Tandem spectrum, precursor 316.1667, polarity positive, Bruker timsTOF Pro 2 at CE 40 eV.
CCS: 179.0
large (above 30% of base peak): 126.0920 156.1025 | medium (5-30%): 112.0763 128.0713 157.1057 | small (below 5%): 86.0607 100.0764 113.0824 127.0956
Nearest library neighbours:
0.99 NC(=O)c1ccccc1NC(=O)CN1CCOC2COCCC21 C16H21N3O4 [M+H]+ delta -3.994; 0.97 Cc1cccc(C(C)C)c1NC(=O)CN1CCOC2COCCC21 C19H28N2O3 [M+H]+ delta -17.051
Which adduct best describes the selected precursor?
[M+H]+
Neutral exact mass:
315.1583
Candidate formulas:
C11H27Cl2N5O (+0.5 ppm), C15H26NO4P (-1.7 ppm), C17H21N3O3 (+3.6 ppm), C12H21F4N3O2 (+7.7 ppm), C22H21NO (-9.2 ppm); 33 CHNOPSFCl formulas within 10 ppm
Candidate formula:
C17H21N3O3
Structure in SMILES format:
Cc1ccc(-c2noc(CN3CCOC4COCCC43)n2)cc1
